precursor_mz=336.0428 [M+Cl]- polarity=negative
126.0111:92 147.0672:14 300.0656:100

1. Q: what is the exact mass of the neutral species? 301.0730
2. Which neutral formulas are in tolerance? C11H15N3O5S (+0.5 ppm), C11H12F5NO3 (-1.1 ppm), C14H12ClN5O (+1.2 ppm), C10H17ClFNO6 (+1.8 ppm), C9H20NO6PS (-5.0 ppm); 26 CHNOPSFCl formulas within 5 ppm
3. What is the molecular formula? C14H12ClN5O
4. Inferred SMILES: Cn1nnc2cc(NC(=O)Nc3ccc(Cl)cc3)ccc21
5. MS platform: Orbitrap ID-X
6. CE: 20% (normalized)
